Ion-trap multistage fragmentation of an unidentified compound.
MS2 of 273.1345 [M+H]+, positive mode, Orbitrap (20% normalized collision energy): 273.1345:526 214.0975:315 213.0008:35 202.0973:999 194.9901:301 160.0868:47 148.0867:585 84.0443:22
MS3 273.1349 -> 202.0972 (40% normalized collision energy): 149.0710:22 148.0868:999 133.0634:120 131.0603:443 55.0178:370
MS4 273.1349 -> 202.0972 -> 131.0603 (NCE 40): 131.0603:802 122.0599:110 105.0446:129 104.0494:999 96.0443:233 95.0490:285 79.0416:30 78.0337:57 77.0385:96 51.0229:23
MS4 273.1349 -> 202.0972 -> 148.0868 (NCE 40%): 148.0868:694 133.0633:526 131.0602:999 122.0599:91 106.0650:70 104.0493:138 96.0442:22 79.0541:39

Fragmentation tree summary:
C14H17N4O2+ -(C3H5NO)-> C11H12N3O+ -(C3H2O)-> C8H10N3+
What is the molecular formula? C14H16N4O2. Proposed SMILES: CCc1cccnc1-c1noc(C2CN(C(C)=O)C2)n1.
